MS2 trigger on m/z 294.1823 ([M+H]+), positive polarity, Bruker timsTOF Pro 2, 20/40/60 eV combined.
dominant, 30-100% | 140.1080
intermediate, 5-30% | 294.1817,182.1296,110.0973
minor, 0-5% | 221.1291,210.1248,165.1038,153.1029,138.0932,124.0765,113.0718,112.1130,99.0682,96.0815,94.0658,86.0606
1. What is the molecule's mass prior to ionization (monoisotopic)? 293.1739
2. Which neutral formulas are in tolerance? C13H28NO4P (-1.9 ppm), C14H28ClNO3 (-2.6 ppm), C15H23N3O3 (+3.7 ppm); 14 CHNOPSFCl formulas within 10 ppm
3. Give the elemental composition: C15H23N3O3
4. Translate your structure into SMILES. C1CC(c2nc(CN3CCOC(C4CC4)C3)no2)CCO1
5. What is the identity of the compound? 2-cyclopropyl-4-{[5-(oxan-4-yl)-1,2,4-oxadiazol-3-yl]methyl}morpholine
